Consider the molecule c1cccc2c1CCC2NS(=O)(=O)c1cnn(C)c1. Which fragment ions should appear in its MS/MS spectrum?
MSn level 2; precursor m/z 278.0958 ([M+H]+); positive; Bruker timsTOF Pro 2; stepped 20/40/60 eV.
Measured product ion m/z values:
W [<5%]: 82.052 [C4H6N2+]	115.054 [C9H7+]	145.007 [C4H5N2O2S+]. M [5-30%]: 79.980 [H2NO2S+]	81.045 [C4H5N2+]	117.070 [C9H9+]	164.030	278.095 [C13H16N3O2S+]. S [>30%]: 83.061 [C4H7N2+]	162.034.
Ion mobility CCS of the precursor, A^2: 160.4
